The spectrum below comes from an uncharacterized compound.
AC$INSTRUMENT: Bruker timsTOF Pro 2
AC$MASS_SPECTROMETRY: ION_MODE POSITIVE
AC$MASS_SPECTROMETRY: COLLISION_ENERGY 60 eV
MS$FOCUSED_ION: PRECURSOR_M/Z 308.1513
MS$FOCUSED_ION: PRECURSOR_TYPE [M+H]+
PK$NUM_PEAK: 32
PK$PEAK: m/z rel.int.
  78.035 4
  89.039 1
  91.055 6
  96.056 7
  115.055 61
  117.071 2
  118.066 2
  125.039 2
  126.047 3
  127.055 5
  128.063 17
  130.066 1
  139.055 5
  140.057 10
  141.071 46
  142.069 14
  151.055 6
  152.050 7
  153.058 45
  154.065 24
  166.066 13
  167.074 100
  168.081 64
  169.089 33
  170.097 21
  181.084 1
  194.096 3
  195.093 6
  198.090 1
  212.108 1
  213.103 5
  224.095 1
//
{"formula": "C17H17N5O", "smiles": "Cc1ccc(-c2cncc(C(=O)NC(C)c3nc[nH]n3)c2)cc1"}
